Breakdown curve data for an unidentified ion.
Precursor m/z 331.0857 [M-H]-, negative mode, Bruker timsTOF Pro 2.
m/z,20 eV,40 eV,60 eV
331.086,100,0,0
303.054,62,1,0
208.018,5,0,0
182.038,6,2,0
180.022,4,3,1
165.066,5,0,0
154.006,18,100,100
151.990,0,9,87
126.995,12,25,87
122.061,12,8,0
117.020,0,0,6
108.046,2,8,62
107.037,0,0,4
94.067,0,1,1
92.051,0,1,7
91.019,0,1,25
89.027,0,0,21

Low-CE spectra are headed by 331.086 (C17H16ClN2O3-); high-CE spectra are headed by 154.006 (C7H5ClNO-).
1. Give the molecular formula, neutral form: C17H17ClN2O3
2. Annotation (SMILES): Cc1cccn(CC(=O)NC2CCOc3c(Cl)cccc32)c1=O
